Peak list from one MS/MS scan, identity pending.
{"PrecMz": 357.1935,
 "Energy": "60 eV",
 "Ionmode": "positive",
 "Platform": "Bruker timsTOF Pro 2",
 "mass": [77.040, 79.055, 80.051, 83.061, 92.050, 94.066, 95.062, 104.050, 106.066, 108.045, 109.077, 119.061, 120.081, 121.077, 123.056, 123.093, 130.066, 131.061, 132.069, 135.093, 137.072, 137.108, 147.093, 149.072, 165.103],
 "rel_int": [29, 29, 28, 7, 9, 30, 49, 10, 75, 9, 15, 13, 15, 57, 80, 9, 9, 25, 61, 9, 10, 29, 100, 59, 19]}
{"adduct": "[M+H]+", "neutral_mass": "356.1848", "precursor_ion": "C19H25N4O3+", "fragments": "149.072 C8H9N2O+; 147.093 C9H11N2+; 132.069 C8H8N2+; 123.056 C6H7N2O+; 121.077 C7H9N2+; 106.066 C7H8N+; 95.062 C5H7N2+; 94.066 C6H8N+", "formula": "C19H24N4O3", "rdbe": "10", "groups": "amide, pyridine, pyrrolidine, pyrazole", "smiles": "Cn1cc(C(=O)N2CCC(Oc3ccccn3)C2)c(C2CCOCC2)n1", "name": "2-({1-[1-methyl-3-(oxan-4-yl)-1H-pyrazole-4-carbonyl]pyrrolidin-3-yl}oxy)pyridine"}
